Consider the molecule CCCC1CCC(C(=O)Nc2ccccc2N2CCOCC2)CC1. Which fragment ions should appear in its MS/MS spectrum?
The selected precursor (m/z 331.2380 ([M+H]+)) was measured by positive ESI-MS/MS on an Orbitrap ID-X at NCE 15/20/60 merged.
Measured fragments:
- above 30% of base peak: 331.2381 [C20H31N2O2+], 69.0695 [C5H9+]
- 5-30%: 83.0852 [C6H11+], 125.1323 [C9H17+], 55.0540 [C4H7+], 57.0696 [C4H9+]
- below 5%: 179.1178 [C10H15N2O+], 313.2277 [C20H29N2O+]
